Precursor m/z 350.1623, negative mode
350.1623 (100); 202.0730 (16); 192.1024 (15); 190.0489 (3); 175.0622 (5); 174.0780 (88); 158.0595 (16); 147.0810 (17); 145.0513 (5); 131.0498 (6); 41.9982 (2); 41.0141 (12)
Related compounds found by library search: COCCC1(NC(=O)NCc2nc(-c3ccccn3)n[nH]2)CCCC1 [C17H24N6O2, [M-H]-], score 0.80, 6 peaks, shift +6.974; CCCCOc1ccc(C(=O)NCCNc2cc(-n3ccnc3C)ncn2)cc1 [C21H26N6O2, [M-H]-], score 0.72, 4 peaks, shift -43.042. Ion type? [M-H]-. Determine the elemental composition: C19H21N5O2. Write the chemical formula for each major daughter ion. 202.0730 C9H8N5O-, 192.1024 C11H14NO2-, 175.0622 C8H7N4O-, 174.0780 C8H8N5-, 158.0595 C8H6N4-, 147.0810 C10H11O-, 145.0513 C7H5N4-, 131.0498 C9H7O-. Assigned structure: CC(O)(CCc1ccccc1)C(=O)NCc1nc(-c2ccccn2)n[nH]1. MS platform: Orbitrap ID-X. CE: merged NCE 20/30/45/60.
